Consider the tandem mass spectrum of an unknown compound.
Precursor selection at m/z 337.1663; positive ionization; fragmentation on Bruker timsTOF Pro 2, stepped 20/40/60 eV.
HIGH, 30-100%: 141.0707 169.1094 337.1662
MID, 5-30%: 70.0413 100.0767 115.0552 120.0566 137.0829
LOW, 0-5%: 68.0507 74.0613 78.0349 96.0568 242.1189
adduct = [M+H]+
formula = C19H20N4O2
smiles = COC1CC(c2ncn[nH]2)N(C(=O)Cc2ccc3ccccc3c2)C1
